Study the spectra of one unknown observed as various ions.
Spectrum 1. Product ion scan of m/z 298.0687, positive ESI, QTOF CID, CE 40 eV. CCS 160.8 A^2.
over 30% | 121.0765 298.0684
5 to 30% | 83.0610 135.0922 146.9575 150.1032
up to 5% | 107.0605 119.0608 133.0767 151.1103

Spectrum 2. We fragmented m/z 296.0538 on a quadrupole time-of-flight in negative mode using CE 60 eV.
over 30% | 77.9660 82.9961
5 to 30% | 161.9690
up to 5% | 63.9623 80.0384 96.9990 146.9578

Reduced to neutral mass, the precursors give 297.0614 from 298.0687 as [M+H]+; 297.0611 from 296.0538 as [M-H]-.
- Composition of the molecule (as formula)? C12H15N3O2S2
- Product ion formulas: from the [M-H]- precursor, 161.9690 C4H4NO2S2-, 82.9961 C4H3S-, 80.0384 C4H4N2-, 77.9660 NO2S-
- Please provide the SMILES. O=S(=O)(NCC1CCn2ccnc2C1)c1cccs1
- Best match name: N-({5H,6H,7H,8H-imidazo[1,2-a]pyridin-7-yl}methyl)thiophene-2-sulfonamide
